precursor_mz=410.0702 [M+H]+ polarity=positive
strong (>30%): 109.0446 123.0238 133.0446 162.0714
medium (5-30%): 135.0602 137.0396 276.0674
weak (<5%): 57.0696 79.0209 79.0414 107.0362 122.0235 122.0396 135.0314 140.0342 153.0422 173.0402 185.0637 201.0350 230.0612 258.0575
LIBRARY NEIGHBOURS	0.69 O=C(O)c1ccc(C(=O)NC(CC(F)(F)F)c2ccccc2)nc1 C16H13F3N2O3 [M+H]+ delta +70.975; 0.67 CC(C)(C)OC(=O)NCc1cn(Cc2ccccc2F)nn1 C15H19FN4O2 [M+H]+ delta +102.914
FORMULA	C21H13ClFN3O3
GROUPS	ketone; benzene ring; pyridine; aryl fluoride; aryl chloride
SMILES	O=C(Cn1cccc(-c2nc(-c3ccccc3Cl)no2)c1=O)c1ccc(F)cc1
INSTRUMENT	Orbitrap ID-X
COLLISION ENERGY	NCE 60%
